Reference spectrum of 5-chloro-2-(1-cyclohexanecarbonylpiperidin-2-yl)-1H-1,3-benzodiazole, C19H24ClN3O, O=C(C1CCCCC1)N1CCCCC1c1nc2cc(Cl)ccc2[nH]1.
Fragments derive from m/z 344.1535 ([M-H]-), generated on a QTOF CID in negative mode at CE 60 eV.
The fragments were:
DOMINANT | 151.0069 [C7H4ClN2-] 177.0227 [C9H6ClN2-] 234.0811 [C12H13ClN3-]
INTERMEDIATE | 115.0303 [C7H3N2-] 126.0920 [C7H12NO-] 164.0145 165.0224 [C8H6ClN2-] 176.0022 [C8H3ClN3-] 190.0307 203.0367 [C11H8ClN2-] 217.0551 [C12H10ClN2-] 232.0653 [C12H11ClN3-]
Collision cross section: 188.1
